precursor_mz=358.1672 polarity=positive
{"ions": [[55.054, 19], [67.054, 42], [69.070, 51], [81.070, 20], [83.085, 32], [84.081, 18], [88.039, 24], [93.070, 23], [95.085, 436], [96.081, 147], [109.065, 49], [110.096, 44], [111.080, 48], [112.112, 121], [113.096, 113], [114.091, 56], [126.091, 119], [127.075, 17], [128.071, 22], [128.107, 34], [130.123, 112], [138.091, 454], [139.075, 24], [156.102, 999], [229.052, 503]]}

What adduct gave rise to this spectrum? [M+H]+
Formulas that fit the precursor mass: C18H20FN5O2 (-0.5 ppm), C15H24ClF4N3 (+1.2 ppm), C17H24FNO6 (+3.2 ppm); 27 CHNOPSFCl formulas within 5 ppm
Assigned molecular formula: C18H20FN5O2
Tentative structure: N#Cc1c(F)cccc1-n1ccc(NC(=O)N2CCC(CCO)CC2)n1
Which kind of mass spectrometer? Orbitrap ID-X
Energy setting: NCE 30%
